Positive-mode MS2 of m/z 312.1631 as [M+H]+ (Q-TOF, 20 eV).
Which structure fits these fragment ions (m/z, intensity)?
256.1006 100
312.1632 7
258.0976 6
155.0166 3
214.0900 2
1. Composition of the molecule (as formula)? C16H25NO3S
2. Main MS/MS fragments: 256.1006 C12H18NO3S+, 155.0166 C7H7O2S+
3. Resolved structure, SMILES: Cc1ccc(S(=O)(=O)CC(C)NC2COC(C)(C)C2)cc1
